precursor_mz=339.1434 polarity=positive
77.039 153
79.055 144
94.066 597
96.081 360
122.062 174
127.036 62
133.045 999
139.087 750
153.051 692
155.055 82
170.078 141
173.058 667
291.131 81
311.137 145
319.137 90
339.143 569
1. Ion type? [M+H]+
2. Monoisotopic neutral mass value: 338.1354
3. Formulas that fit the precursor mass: C16H17F3N4O (+2.0 ppm), C16H25F3S2 (+3.4 ppm), C13H23F5O2S (+6.6 ppm); 57 CHNOPSFCl formulas within 10 ppm
4. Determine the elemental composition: C16H17F3N4O
5. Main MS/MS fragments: 319.137 C16H17F2N4O+, 173.058 C9H8F3+, 170.078 C9H10F2N+, 153.051 C9H7F2+, 133.045 C9H6F+, 96.081 C6H10N+, 94.066 C6H8N+, 77.039 C6H5+
6. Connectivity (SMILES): CC(NC(=O)C1CCc2[nH]nnc2C1)c1ccc(C(F)(F)F)cc1
7. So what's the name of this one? N-[(1R)-1-[4-(trifluoromethyl)phenyl]ethyl]-4,5,6,7-tetrahydro-1H-1,2,3-benzotriazole-5-carboxamide
8. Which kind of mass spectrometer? Bruker timsTOF Pro 2
9. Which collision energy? stepped 20/40/60 eV
10. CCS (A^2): 176.3
